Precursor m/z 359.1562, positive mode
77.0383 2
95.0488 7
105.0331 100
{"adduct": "[M+H]+", "neutral_mass": "358.1493", "formula": "C20H20F2N2O2", "fragments": "105.0331 C7H5O+, 95.0488 C6H7O+", "groups": "amide; benzene ring; pyrrolidine; aryl fluoride", "smiles": "O=C(NCCc1c(F)cccc1F)C1CCCN1C(=O)c1ccccc1", "instrument": "Orbitrap ID-X", "collision_energy": "NCE 60"}
